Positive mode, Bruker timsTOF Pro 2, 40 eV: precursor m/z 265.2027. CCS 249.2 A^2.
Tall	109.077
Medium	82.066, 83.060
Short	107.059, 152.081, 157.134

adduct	[M+H]+
formula	C14H24N4O
smiles	CC1CCC(NC(=O)NC(C)c2cnn(C)c2)CC1
